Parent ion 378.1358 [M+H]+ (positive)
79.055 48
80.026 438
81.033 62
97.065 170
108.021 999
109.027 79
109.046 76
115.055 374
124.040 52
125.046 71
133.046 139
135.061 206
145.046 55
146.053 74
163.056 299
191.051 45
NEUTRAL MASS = 377.1275
FORMULA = C19H20FNO6
SMILES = c1cc(F)ccc1OCc1ccc(C(=O)NC(C(=O)O)C2CCCOC2)o1
INSTRUMENT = Bruker timsTOF Pro 2
COLLISION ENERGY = 60 eV
CCS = 184.3
